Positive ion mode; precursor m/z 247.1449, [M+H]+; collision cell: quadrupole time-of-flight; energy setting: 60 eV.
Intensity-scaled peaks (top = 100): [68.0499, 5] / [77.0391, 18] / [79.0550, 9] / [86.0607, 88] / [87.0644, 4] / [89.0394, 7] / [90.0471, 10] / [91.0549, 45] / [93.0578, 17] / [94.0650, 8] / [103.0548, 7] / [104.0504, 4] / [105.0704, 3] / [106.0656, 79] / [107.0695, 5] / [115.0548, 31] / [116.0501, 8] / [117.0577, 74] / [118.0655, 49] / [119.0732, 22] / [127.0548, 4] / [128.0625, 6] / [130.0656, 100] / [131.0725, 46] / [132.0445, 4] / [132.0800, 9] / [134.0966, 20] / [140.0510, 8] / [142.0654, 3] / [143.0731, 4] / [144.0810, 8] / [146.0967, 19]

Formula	C14H18N2O2
Smiles	CC1CN(C(=O)C2CNCCO2)c2ccccc21
